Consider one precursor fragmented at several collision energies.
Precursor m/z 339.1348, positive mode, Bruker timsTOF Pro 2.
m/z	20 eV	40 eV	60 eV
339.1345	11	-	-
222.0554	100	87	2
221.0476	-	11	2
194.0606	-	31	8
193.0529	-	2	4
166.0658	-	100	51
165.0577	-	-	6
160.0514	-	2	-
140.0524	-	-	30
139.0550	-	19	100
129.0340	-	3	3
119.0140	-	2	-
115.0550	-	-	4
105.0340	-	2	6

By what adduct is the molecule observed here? [M+H]+. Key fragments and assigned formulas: 222.0554 C14H8NO2+; 221.0476 C14H7NO2+; 194.0606 C13H8NO+; 166.0658 C12H8N+. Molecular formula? C19H18N2O4. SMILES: O=C(NCC1COCCO1)c1ccc2noc(-c3ccccc3)c2c1. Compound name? N-[(1,4-dioxan-2-yl)methyl]-3-phenyl-2,1-benzoxazole-5-carboxamide.
